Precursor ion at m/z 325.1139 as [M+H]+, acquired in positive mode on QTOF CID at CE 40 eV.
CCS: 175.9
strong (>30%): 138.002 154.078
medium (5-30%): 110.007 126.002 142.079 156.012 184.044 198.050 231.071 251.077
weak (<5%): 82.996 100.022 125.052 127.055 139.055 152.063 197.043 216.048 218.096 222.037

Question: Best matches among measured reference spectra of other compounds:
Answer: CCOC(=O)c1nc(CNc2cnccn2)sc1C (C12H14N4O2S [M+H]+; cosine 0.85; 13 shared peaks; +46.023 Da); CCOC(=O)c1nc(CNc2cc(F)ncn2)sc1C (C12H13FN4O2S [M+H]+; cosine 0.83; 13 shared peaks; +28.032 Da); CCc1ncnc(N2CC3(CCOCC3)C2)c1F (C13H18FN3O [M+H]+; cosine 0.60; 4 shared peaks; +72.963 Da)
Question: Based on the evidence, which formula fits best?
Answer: C14H17FN4O2S
Question: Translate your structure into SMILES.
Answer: CCOC(=O)c1nc(CNc2ncnc(CC)c2F)sc1C
